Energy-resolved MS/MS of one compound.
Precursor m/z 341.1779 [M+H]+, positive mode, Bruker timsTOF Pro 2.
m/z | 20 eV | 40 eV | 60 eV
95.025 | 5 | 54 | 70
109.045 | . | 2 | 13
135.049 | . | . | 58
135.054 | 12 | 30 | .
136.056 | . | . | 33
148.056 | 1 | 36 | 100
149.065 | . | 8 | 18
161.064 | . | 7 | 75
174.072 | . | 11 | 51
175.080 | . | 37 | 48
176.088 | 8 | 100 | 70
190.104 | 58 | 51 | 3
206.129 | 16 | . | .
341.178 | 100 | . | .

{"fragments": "206.129 C11H16N3O+, 190.104 C12H13FN+, 176.088 C11H11FN+, 175.080 C11H10FN+, 174.072 C11H9FN+, 161.064 C10H8FN+, 136.056 C8H7FN+, 135.049 C8H6FN+", "formula": "C19H21FN4O", "smiles": "CC(C)(CNC(=O)c1ccnn1C1CC1)c1c[nH]c2cc(F)ccc12"}
